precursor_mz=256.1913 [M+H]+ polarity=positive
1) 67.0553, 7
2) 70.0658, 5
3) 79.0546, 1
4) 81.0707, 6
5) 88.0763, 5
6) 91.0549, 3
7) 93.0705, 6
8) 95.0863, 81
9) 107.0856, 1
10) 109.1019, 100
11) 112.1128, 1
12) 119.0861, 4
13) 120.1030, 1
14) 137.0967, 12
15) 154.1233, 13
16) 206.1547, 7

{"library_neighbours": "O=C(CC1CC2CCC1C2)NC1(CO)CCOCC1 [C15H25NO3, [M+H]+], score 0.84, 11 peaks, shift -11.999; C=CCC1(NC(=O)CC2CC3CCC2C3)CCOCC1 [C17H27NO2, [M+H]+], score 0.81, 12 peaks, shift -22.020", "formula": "C14H25NO3", "smiles": "C1(CC(=O)NCC(C)(CO)OC)CC2CCC1C2", "instrument": "Bruker timsTOF Pro 2", "collision_energy": "40 eV", "ccs": "162.8"}
